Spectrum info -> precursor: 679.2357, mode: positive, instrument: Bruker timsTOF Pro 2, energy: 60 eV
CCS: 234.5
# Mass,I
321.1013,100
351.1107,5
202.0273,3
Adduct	[2M+Na]+
Neutral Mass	328.1223
Formula	C18H17FN2O3
Fragments	321.1013 C17H15FN2NaO2+
Smiles	O=C(NCc1cc(F)cc2c1OCOC2)N1Cc2ccccc2C1
